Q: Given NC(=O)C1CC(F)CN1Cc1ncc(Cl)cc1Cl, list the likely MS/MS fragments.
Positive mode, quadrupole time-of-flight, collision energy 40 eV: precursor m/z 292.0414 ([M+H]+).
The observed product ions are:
m/z 123.9957[8]; 147.9724[3]; 159.9723[100]; 177.9828[3]; 227.0146[28]; 247.0212[8] "C10H10Cl2FN2+"
